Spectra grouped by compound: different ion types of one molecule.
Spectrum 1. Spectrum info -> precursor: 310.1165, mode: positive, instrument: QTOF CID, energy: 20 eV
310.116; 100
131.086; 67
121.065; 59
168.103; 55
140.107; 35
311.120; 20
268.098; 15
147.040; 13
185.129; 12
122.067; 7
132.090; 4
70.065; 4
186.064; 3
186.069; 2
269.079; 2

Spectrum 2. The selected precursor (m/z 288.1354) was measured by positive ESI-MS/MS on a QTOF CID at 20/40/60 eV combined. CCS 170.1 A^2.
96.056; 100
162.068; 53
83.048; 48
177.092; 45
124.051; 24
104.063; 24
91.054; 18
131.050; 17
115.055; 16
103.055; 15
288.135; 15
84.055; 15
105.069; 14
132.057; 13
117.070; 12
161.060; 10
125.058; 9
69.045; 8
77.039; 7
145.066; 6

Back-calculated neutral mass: 287.1273 from 310.1165 as [M+Na]+, 287.1281 from 288.1354 as [M+H]+.
Formula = C15H17N3O3
Fragments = from the [M+H]+ precursor, 177.092 C11H13O2+; 124.051 C5H6N3O+; 104.063 C8H8+; 96.056 C4H6N3+; 91.054 C7H7+
Smiles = C=CCc1ccc(OCC(=O)Nc2cc[nH]n2)c(OC)c1
Name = 2-[2-methoxy-4-(prop-2-en-1-yl)phenoxy]-N-(1H-pyrazol-3-yl)acetamide
